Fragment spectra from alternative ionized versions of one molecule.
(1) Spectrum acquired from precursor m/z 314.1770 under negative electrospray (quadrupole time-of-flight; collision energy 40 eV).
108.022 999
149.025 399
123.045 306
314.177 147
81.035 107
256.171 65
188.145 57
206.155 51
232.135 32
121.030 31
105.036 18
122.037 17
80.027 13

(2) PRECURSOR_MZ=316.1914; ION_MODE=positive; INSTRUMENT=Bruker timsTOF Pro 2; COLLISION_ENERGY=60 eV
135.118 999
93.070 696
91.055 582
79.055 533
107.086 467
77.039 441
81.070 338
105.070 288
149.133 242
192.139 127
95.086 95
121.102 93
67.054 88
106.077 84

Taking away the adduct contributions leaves 315.1843 from 314.1770 as [M-H]-, 315.1841 from 316.1914 as [M+H]+.
Formula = C19H25NO3
Fragments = from the [M-H]- precursor, 256.171 C17H22NO-; 149.025 C8H5O3-; 123.045 C7H7O2-; 108.022 C6H4O2-; 81.035 C5H5O-
Smiles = O=C(COc1ccccc1O)NCC12CC3CC(CC(C3)C1)C2
